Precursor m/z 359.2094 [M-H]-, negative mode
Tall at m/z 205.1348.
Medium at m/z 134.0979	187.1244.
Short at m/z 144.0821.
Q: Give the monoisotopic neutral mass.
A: 360.2161
Q: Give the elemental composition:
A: C19H28N4O3
Q: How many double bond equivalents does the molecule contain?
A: 8
Q: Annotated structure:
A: Cc1cc(C)c(NC(=O)CN(C)C(=O)NC2CCCCNC2=O)c(C)c1
Q: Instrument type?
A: Bruker timsTOF Pro 2
Q: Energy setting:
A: 20/40/60 eV combined
Q: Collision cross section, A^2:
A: 189.3
